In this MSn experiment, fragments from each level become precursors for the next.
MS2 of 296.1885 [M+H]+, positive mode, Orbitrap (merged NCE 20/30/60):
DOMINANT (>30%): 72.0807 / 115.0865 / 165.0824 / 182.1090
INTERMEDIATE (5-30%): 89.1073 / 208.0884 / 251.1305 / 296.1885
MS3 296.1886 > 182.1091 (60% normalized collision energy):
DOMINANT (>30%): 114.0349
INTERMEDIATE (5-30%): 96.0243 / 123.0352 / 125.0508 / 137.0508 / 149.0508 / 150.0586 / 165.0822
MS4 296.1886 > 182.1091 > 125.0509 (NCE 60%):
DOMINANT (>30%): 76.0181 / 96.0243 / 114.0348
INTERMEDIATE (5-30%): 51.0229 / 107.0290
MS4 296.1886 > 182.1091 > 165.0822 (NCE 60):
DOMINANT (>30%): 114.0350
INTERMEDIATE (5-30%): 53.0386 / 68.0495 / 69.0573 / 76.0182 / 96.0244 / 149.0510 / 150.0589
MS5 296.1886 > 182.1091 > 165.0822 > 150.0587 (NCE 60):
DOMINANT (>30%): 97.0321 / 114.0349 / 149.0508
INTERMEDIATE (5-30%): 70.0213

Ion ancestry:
C14H23FN5O+ -(C5H10N2O)-> C9H13FN3+ -(C3H7N)-> C6H6FN2+
C14H23FN5O+ -(C5H10N2O)-> C9H13FN3+ -(H3N)-> C9H10FN2+ -(CH3)-> C8H7FN2+
- Composition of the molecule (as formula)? C14H22FN5O
- 2D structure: CN(C)CCNC(=O)NC1CCN(c2ncccc2F)C1
